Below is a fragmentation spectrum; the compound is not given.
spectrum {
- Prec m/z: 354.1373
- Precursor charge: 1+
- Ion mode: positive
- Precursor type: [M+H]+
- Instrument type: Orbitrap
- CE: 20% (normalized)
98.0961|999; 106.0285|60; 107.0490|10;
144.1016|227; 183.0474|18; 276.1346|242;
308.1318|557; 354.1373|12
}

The [M+H]+ assignment implies a neutral mass of 354.1373 - 1.0073 = 353.1300 Da.
Searched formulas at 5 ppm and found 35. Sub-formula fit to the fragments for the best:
C15H17F2N5O3 +0.2 ppm, 100%
C17H23NO5S +0.9 ppm, 100%
C16H21FN3O3P -1.2 ppm, 100%
C13H22F2N3O4P -4.5 ppm, 100%
Peak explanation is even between C17H23NO5S and C15H17F2N5O3. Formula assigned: C17H23NO5S (+0.9 ppm, RDBE 7).
Reading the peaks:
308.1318 C16H22NO3S+, loss of formic acid (or H2O + CO) (CH2O2)
144.1016 C7H14NO2+, loss of C10H10O3S
106.0285 C6H4NO+, loss of C11H20O4S
98.0961 C6H12N+, loss of C11H12O5S
Substructure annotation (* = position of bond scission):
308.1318 *C1(NC(=O)Cc2ccc(S(=O)(=O)CC)cc2)CCCCC1
144.1016 *NC1(C(=O)O)CCCCC1
98.0961 *NC1(*)CCCCC1
Formula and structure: C17H23NO5S; C(C(=O)NC1(C(=O)O)CCCCC1)c1ccc(S(=O)(=O)CC)cc1
